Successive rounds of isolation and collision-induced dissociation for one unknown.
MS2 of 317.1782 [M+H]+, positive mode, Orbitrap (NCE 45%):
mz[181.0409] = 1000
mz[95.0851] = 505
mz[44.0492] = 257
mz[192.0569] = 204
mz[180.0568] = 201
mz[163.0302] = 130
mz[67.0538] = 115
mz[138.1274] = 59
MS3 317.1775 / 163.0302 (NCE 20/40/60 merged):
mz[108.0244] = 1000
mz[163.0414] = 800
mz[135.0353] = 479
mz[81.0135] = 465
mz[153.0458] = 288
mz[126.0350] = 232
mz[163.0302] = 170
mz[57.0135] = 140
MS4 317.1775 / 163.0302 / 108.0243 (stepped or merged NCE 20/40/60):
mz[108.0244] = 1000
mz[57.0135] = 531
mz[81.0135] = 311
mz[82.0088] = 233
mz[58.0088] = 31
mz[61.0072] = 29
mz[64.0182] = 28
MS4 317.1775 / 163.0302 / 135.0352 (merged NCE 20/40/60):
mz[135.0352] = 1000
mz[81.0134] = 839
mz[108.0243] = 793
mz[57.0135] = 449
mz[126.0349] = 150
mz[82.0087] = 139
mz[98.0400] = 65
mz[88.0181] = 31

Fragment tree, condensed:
C17H22FN4O+, minus C9H18N2 gives C8H4FN2O+, minus C2HNO gives C6H3FN+
C17H22FN4O+, minus C9H18N2 gives C8H4FN2O+, minus CO gives C7H4FN2+
State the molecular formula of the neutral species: C17H21FN4O. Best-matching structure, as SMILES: CN1CCC2(CCCN2C(=O)c2cc(F)cc3[nH]cnc23)CC1.
